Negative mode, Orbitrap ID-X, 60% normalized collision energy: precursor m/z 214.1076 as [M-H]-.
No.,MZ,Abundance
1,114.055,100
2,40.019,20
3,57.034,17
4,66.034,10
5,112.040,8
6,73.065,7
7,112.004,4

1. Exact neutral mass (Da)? 215.1158
2. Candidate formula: C10H17NO4
3. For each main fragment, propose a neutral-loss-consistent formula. 114.055 C5H8NO2-; 112.040 C5H6NO2-; 66.034 C4H4N-; 57.034 C3H5O-; 40.019 C2H2N-
4. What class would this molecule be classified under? Amino acids, peptides, and analogues
5. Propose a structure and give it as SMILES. CC(C)(C)OC(=O)N1CCCC1C(=O)O
6. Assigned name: N-Boc-D-proline
